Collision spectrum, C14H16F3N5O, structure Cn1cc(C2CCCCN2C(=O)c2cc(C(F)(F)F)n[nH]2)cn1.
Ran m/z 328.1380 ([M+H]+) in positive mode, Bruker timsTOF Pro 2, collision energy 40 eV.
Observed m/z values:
30-100%: 95.0605 [C5H7N2+], 149.1079, 163.0120 [C5H2F3N2O+]. 5-30%: 83.0604 [C4H7N2+], 84.0807 [C5H10N+], 108.0813 [C7H10N+], 121.0766, 143.0056 [C5HF2N2O+], 166.1342 [C9H16N3+], 246.0848 [C10H11F3N3O+]. 0-5%: 93.0567, 94.0658, 133.0760 [C8H9N2+], 134.0838, 137.1078 [C8H13N2+], 192.0383 [C6H5F3N3O+].
